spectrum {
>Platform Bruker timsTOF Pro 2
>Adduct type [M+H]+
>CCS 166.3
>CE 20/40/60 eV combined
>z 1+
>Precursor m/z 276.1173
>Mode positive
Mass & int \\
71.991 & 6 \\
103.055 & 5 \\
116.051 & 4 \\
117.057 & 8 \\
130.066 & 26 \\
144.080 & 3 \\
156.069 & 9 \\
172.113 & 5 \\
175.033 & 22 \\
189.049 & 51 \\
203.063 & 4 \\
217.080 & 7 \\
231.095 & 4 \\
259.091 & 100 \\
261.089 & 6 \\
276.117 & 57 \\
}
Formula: C14H17N3OS
Smiles: CC(C)c1ccc(-n2ccnc2SCC(N)=O)cc1
